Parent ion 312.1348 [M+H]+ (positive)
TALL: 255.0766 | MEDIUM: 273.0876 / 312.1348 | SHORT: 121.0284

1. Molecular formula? C17H17N3O3
2. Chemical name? N-[4-(cyclopropylcarbamoyl)phenyl]-1-methyl-6-oxo-1,6-dihydropyridine-2-carboxamide
3. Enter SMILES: Cn1c(C(=O)Nc2ccc(C(=O)NC3CC3)cc2)cccc1=O
4. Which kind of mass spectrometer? Orbitrap ID-X
5. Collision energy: 15% (normalized)
